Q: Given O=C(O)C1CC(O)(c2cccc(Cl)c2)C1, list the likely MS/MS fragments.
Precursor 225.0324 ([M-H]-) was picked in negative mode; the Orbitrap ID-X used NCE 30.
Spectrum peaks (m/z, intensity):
low abundance (up to 5%) at m/z 99.0084 [C4H3O3-], 111.0004 [C6H4Cl-], 145.0656 [C10H9O-], 225.0321 [C11H10ClO3-].
less abundant (5 to 30%) at m/z 69.0341 [C4H5O-], 153.0109 [C8H6ClO-].
abundant (over 30%) at m/z 71.0134 [C3H3O2-], 181.0422 [C10H10ClO-].
